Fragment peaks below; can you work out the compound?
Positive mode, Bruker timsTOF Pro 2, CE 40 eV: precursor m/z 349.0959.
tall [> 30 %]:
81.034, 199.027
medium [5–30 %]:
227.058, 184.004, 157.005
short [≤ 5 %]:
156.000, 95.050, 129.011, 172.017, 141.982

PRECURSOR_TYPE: [M+H]+
Suggest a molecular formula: C17H17ClN2O4
2D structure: CCOc1c(Cl)cc(-c2noc(CCc3ccco3)n2)cc1OC
